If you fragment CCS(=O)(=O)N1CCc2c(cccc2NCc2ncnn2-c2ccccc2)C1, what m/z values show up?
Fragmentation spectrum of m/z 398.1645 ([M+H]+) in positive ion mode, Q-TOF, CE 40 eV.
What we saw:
- 132.082,46
- 133.089,30
- 144.069,30
- 146.072,999
- 147.080,90
- 158.072,56
- 159.093,294
- 253.102,45
